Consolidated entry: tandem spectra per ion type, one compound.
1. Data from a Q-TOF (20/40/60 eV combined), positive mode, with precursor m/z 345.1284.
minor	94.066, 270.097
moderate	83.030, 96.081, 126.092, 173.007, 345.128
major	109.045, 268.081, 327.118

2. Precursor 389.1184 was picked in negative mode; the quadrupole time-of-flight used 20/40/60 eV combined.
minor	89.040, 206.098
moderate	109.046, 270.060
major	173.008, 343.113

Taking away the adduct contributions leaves 344.1211 from 345.1284 as [M+H]+; 344.1202 from 389.1184 as [M+HCOO]-.
{"formula": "C15H21FN2O4S", "fragments": "from the [M+HCOO]- precursor, 343.113 C15H20FN2O4S-; 270.060 C12H13FNO3S-; 173.008 C7H6FO2S-; 109.046 C7H6F-; 89.040 C7H5-", "smiles": "CNC(=O)CC1(O)CCCN(S(=O)(=O)c2cccc(F)c2C)C1", "name": "2-[1-(3-fluoro-2-methylbenzenesulfonyl)-3-hydroxypiperidin-3-yl]-N-methylacetamide"}
